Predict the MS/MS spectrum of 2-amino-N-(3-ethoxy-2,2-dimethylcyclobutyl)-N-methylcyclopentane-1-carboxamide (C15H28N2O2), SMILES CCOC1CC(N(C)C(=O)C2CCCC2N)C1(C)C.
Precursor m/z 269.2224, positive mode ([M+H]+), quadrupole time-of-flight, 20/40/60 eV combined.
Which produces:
mass_to_charge 77.0394 I 2
mass_to_charge 79.0550 I 8
mass_to_charge 81.0707 I 28
mass_to_charge 84.0815 I 9
mass_to_charge 95.0498 I 3
mass_to_charge 112.0764 I 19
mass_to_charge 112.1130 I 14
mass_to_charge 127.1127 I 13
mass_to_charge 158.1548 I 100
mass_to_charge 252.1966 I 4
mass_to_charge 269.2227 I 92
